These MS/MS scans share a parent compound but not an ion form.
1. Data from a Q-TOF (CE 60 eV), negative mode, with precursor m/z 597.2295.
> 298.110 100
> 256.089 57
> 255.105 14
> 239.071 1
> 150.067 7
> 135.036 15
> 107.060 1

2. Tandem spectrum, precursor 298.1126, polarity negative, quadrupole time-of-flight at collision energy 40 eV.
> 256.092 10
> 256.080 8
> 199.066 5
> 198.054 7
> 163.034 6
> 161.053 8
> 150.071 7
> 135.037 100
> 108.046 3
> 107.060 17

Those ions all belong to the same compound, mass 299.1184 from 597.2295 as [2M-H]-, 299.1199 from 298.1126 as [M-H]-.
{"formula": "C15H14FN5O", "fragments": "from the [M-H]- precursor, 256.092 C14H11FN3O-; 256.080 C13H9FN4O-; 161.053 C9H6FN2-; 135.037 C7H4FN2-; 107.060 C6H7N2-", "smiles": "N#Cc1c(F)cccc1N1CCC(c2cc(O)nc(N)n2)C1", "name": "2-[3-(2-amino-6-hydroxypyrimidin-4-yl)pyrrolidin-1-yl]-6-fluorobenzonitrile"}
